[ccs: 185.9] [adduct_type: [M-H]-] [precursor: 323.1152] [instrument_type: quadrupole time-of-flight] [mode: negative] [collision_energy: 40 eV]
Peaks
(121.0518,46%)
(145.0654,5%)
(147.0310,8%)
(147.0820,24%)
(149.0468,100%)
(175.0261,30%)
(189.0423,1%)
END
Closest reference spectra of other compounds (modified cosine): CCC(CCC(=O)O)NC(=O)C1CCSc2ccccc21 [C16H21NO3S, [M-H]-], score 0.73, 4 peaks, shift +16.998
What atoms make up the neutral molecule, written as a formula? C17H16N4O3
Key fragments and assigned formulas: 175.0261 C7H3N4O2-, 149.0468 C6H5N4O-, 147.0820 C10H11O-, 147.0310 C6H3N4O-, 121.0518 C5H5N4-
Identify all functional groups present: amide; benzene ring; furan
Deduced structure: Cc1cc2c(cc1C)OC(C(=O)Nc1nnc(-c3ccoc3)[nH]1)C2
Which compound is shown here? N-[5-(furan-3-yl)-4H-1,2,4-triazol-3-yl]-5,6-dimethyl-2,3-dihydro-1-benzofuran-2-carboxamide
